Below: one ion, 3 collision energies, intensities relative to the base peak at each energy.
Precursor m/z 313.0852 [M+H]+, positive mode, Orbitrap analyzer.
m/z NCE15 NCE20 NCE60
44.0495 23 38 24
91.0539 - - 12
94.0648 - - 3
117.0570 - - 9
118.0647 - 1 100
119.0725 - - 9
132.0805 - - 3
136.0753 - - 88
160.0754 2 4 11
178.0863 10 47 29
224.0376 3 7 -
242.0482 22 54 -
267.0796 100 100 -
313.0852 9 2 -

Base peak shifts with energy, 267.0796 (C12H15N2O3S+) first, then 118.0647 (C8H8N+) at the top of the ramp.
Formula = C13H16N2O5S
Smiles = CC(=O)N1CCc2ccc(S(=O)(=O)N(C)CC(=O)O)cc21
